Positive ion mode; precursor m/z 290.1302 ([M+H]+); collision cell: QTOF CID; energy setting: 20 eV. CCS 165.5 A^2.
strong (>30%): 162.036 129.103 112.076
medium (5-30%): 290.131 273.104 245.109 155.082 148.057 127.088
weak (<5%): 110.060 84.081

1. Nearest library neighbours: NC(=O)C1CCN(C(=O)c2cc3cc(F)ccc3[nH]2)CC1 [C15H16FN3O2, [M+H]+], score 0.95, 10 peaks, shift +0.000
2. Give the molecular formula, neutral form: C15H16FN3O2
3. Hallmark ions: 84.081 = tetrahydropyridinium (piperidine type)
4. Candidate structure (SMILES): NC(=O)C1CCN(C(=O)c2cc3c(F)cccc3[nH]2)CC1
